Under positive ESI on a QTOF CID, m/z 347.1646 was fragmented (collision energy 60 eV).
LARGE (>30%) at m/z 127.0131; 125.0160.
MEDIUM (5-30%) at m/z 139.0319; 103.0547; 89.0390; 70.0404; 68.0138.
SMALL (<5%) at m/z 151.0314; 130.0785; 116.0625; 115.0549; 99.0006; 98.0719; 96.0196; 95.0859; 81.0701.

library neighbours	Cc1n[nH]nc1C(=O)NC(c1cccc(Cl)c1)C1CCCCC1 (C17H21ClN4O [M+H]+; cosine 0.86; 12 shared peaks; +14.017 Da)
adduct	[M+H]+
formula	C18H23ClN4O
fragments	139.0319 C8H8Cl+; 130.0785 C10H10+; 125.0160 C7H6Cl+; 116.0625 C9H8+; 115.0549 C9H7+; 103.0547 C8H7+; 89.0390 C7H5+; 70.0404 C2H4N3+
smiles	CCn1nncc1C(=O)NC(c1cccc(Cl)c1)C1CCCCC1
